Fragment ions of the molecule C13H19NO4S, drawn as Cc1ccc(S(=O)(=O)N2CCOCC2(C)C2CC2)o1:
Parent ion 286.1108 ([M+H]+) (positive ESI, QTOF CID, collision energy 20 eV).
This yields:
* Peak: 81.0346 / 3
* Peak: 81.0705 / 14
* Peak: 96.0813 / 11
* Peak: 97.0290 / 13
* Peak: 99.0685 / 3
* Peak: 110.0966 / 19
* Peak: 112.0760 / 4
* Peak: 124.1125 / 7
* Peak: 126.0919 / 11
* Peak: 129.0011 / 8
* Peak: 140.1073 / 28
* Peak: 141.1151 / 57
* Peak: 144.9958 / 100
* Peak: 149.0965 / 17
* Peak: 188.0382 / 52
* Peak: 189.0230 / 3
* Peak: 216.0327 / 57
* Peak: 222.1487 / 16
* Peak: 228.0695 / 8
* Peak: 286.1115 / 36
Collision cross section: 156.8
